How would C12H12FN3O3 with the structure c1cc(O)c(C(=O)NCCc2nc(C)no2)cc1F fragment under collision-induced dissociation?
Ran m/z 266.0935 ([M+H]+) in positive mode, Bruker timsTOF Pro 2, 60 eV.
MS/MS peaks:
#m/z	Relative intensity	assignment
83.029	999	C5H4F+
99.056	43	C4H7N2O+
111.024	473	C6H4FO+
139.019	436	C7H4FO2+
